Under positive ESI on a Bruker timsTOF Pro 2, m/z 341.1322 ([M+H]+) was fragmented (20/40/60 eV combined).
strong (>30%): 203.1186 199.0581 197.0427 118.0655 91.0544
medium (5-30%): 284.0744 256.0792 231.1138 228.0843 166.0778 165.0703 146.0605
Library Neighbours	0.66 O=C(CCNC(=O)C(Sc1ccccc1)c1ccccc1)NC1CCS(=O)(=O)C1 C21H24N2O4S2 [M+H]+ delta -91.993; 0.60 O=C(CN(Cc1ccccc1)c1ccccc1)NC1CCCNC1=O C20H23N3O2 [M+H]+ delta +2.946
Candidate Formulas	C19H20N2O2S (+1.1 ppm), C11H21F5N2O2S (+1.6 ppm), C11H16F4N6O2 (-6.4 ppm), C13H25ClN2O4S (+7.5 ppm); 70 CHNOPSFCl formulas within 10 ppm
Formula	C19H20N2O2S
Smiles	c1ccccc1SC(C(=O)NCC(=O)NC1CC1)c1ccccc1
